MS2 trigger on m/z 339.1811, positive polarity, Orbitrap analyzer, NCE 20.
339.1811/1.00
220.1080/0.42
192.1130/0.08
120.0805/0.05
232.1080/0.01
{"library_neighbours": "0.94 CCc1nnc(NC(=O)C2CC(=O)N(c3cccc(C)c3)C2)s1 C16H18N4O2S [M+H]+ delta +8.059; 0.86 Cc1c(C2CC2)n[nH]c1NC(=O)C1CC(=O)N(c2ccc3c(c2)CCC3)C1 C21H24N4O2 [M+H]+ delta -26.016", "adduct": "[M+H]+", "formula": "C19H22N4O2", "fragments": "220.1080 C11H14N3O2+, 192.1130 C10H14N3O+, 120.0805 C8H10N+", "smiles": "n1(C)nc2c(c1NC(=O)C1CC(=O)N(c3ccc(C)cc3)C1)CCC2"}
